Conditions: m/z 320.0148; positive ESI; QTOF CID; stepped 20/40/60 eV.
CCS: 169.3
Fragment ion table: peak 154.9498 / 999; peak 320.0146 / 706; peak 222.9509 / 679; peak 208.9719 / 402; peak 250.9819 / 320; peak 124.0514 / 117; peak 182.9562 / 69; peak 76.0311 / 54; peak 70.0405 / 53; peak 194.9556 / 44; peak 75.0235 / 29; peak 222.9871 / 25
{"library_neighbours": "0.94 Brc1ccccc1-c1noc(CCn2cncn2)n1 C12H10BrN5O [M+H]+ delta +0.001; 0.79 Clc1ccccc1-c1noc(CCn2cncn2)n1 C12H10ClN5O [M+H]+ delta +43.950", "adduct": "[M+H]+", "neutral_mass": "319.0069", "formula": "C12H10BrN5O", "fragments": "250.9819 C10H8BrN2O+, 222.9509 C8H4BrN2O+, 208.9719 C8H6BrN2+, 194.9556 C7H4BrN2+, 154.9498 C6H4Br+, 76.0311 C6H4+, 70.0405 C2H4N3+", "smiles": "Brc1cccc(-c2noc(CCn3cncn3)n2)c1"}
